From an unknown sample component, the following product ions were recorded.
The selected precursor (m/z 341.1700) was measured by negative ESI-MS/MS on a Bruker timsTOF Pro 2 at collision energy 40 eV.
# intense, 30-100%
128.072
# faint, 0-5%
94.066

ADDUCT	[M+HCOO]-
NEUTRAL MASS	296.1712
PRECURSOR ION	C14H24F3N2O4-
FORMULA	C13H23F3N2O2
GROUPS	alcohol, urea, trifluoromethyl
SMILES	C1CCC(C(NC(=O)NC(CO)C(C)C)C(F)(F)F)C1
